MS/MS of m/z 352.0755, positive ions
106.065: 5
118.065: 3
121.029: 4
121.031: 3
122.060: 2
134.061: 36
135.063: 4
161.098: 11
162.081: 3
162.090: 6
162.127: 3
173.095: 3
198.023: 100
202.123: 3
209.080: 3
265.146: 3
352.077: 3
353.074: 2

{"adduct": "[M+Na]+", "candidate_formulas": "C15H20ClNO3S (+3.2 ppm), C9H21ClN5O2PS (+6.3 ppm), C16H12F5NO (+7.2 ppm); 68 CHNOPSFCl formulas within 10 ppm", "formula": "C15H20ClNO3S", "precursor_ion": "C15H20ClNNaO3S+", "fragments": "198.023 C8H8NO3S+, 106.065 C7H8N+", "smiles": "CC1CC(C)CN(C(=O)CS(=O)(=O)c2cccc(Cl)c2)C1", "instrument": "Bruker timsTOF Pro 2", "collision_energy": "40 eV", "ccs": "186.4"}
